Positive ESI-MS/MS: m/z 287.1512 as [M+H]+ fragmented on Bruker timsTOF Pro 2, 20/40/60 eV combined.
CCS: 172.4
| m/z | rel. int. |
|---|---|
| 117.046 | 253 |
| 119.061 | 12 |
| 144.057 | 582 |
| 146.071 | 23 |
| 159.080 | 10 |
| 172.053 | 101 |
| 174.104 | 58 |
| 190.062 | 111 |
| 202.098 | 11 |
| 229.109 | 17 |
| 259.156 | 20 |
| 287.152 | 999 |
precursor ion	C15H19N4O2+
formula	C15H18N4O2
rdbe	9
smiles	CC1CN(C(=O)c2ccnc(-c3ncc[nH]3)c2)CCCO1
